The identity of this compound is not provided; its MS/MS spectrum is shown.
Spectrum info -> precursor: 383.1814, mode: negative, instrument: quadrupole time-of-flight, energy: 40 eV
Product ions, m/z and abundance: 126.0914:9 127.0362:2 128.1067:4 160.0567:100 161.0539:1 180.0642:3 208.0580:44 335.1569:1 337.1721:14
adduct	[M+HCOO]-
formula	C18H24F2N2O2
groups	alcohol; urea; benzene ring; piperidine; aryl fluoride
name	N-[(1R)-5,7-difluoro-1,2,3,4-tetrahydronaphthalen-1-yl]-3-(hydroxymethyl)-5-methylpiperidine-1-carboxamide
smiles	CC1CC(CO)CN(C(=O)NC2CCCc3c(F)cc(F)cc32)C1
